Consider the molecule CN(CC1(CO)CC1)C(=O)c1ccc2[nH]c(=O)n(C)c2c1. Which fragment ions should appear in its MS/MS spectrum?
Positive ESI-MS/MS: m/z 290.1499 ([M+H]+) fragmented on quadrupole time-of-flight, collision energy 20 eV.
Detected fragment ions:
# high
175.0509 [C9H7N2O2+],272.1400 [C15H18N3O2+]
# mid
98.0975 [C6H12N+],290.1510 [C15H20N3O3+]
# low
206.0932 [C10H12N3O2+]
CCS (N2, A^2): 171.4
